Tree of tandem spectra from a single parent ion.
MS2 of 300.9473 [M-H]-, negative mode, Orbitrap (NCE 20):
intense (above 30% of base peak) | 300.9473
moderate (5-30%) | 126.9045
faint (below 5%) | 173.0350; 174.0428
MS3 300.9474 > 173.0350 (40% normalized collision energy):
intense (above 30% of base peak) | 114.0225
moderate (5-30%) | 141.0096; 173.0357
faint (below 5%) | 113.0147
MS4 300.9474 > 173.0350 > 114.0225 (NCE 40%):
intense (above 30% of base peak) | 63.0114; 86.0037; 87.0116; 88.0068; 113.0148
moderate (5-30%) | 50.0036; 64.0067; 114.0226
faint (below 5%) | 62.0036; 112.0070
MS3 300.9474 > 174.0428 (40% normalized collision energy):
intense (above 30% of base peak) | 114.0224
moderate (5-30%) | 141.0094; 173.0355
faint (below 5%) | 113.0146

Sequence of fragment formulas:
C9H6IN2O2- -(HI)-> C9H5N2O2- -(C2H3O2)-> C7H2N2-
C9H6IN2O2- -(I)-> C9H6N2O2-
Deduce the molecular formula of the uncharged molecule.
C9H7IN2O2
What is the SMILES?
COC(=O)c1ccc2c(I)[nH]nc2c1
